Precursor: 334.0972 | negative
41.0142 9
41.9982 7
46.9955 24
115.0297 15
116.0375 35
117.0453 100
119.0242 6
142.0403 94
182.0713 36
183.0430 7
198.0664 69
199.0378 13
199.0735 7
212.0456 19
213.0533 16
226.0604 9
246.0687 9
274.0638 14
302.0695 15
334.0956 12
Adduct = [M-H]-
Formula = C14H17N5O3S
Precursor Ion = C14H16N5O3S-
Fragments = 302.0695 C13H12N5O2S-, 46.9955 CH3S-, 41.9982 CNO-
Rdbe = 9
Class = Amino acids, peptides, and analogues
Smiles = COC(=O)C(CCSC)NC(=O)c1cccc(-n2cnnn2)c1
Instrument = Orbitrap ID-X, MSn scans merged into one pseudo-MS2
Collision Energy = stepped or merged NCE 20/30/40/60
